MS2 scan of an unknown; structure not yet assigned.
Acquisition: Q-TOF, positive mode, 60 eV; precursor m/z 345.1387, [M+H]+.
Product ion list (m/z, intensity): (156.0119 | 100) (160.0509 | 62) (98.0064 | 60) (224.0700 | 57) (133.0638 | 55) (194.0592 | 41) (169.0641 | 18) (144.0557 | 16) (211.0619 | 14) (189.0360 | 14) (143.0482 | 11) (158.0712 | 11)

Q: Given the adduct [M+H]+, what is the neutral mass? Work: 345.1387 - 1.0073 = 344.1314 Da.
Accurate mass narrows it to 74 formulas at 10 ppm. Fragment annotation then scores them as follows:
C14H21FN4O3S -1.2 ppm, 85%
C15H14F2N8 +1.4 ppm, 84%
C17H20N4O2S +2.1 ppm, 100%
C14H19ClF2N6 -3.9 ppm, 87%
C12H21ClN8S +4.6 ppm, 87%
m/z 98.0064 fits C4H4NS+ from C17H20N4O2S but has no sub-formula in C14H19ClF2N6.
Fragments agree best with C17H20N4O2S, which has 10 rings plus double bonds and a +2.1 ppm error.
Going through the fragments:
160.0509 C8H6N3O+, loss of C9H15NOS
156.0119 C6H6NO2S+, loss of C11H15N3
144.0557 C8H6N3+, loss of C9H15NO2S
98.0064 C4H4NS+, loss of C13H17N3O2
Cleaved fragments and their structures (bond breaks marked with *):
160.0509 *C(=O)Nc1nc2ccccc2n1*
156.0119 *C(=O)c1csc(COC)n1
98.0064 *Cc1nc(*)cs1
Assigned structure COCc1nc(C(=O)Nc2nc3ccccc3n2C(C)(C)C)cs1; molecular formula C17H20N4O2S.
